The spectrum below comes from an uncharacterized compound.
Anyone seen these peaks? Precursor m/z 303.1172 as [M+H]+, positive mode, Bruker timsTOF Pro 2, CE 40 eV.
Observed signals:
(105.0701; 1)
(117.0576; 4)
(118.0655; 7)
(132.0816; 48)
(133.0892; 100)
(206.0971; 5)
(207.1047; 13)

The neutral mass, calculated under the [M+H]+ assumption, is 303.1172 - 1.0073 = 302.1099 Da.
Accurate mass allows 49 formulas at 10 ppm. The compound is C16H18N2O2S (+3.4 ppm, 9 rings plus double bonds).
Can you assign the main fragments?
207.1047 C15H13N+, loss of CH6NO2S
206.0971 C15H12N+, loss of CH7NO2S
133.0892 C9H11N+, loss of C7H8NO2S
132.0816 C9H10N+, loss of C7H9NO2S
118.0655 C8H8N+, loss of C8H11NO2S
Conclusion: 2-[(7-methyl-2,3-dihydro-1H-indol-1-yl)methyl]benzene-1-sulfonamide, C16H18N2O2S, Cc1cccc2c1N(Cc1ccccc1S(N)(=O)=O)CC2.
